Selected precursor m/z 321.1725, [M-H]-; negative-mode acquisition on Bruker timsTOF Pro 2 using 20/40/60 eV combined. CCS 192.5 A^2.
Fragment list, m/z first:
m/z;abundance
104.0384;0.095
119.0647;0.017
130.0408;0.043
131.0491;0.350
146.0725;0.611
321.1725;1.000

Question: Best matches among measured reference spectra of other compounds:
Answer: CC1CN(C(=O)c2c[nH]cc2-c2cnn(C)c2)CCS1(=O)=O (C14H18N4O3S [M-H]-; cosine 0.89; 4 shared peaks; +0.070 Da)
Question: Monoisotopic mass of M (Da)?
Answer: 322.1794
Question: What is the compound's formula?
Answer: C19H22N4O
Question: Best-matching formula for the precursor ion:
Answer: C19H21N4O-
Question: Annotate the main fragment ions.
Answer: 146.0725 C8H8N3-, 130.0408 C7H4N3-, 104.0384 C6H4N2-
Question: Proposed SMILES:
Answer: c1cc(C(C)C)ccc1CNC(=O)c1c[nH]cc1-c1cnn(C)c1
